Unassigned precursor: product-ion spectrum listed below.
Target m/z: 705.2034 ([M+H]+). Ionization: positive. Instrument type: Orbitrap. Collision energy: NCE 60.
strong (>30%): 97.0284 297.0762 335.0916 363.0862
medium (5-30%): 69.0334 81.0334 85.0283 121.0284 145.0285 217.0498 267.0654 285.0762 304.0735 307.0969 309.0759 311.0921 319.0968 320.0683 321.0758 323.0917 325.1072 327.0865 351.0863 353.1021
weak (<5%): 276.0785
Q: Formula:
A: C33H36O17
Q: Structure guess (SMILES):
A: COc1c(C2OCC(OC(C)=O)C(OC(C)=O)C2OC(C)=O)c(O)cc2oc(-c3ccc(OC4OC(CO)C(O)C(O)C4O)cc3)cc(=O)c12
